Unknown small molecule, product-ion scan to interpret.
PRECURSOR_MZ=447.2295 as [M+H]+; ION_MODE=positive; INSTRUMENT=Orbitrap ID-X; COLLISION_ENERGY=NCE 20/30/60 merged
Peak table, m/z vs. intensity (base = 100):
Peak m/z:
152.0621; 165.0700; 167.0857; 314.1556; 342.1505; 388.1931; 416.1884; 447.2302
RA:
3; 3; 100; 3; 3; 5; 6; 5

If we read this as [M+H]+, the neutral should be 447.2295 - 1.0073 = 446.2222 Da.
Candidate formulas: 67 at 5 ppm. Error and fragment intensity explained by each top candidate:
C18H39ClN2O6S +1.1 ppm, 100%
C17H39N2O7PS +1.5 ppm, 100%
C27H30N2O4 +3.7 ppm, 98%
Candidate C27H30N2O4 preferred (+3.7 ppm, RDBE 14); candidates such as C18H39ClN2O6S achieve the same coverage only with more heteroatom kinds.
Can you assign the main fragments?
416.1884 C26H26NO4+, loss of methylamine (CH5N)
388.1931 C25H26NO3+, loss of C2H5NO
314.1556 C22H20NO+, loss of C5H11NO3
167.0857 C13H11+, loss of C14H20N2O4
Putative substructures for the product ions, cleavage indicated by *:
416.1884 *C(=O)CC1C(=O)N(Cc2ccc(-c3ccccc3)cc2)C2=CCCCC21C(=O)OCC
388.1931 *CC1C(=O)N(Cc2ccc(-c3ccccc3)cc2)C2=CCCCC21C(=O)OCC
314.1556 *CC1C(=O)N(Cc2ccc(-c3ccccc3)cc2)C2=CCCCC21*
167.0857 *Cc1ccc(-c2ccccc2)cc1
Name: Fumarate hydratase-IN-1; Formula: C27H30N2O4; SMILES: CCOC(=O)C12CCCC=C1N(Cc1ccc(-c3ccccc3)cc1)C(=O)C2CC(=O)NC
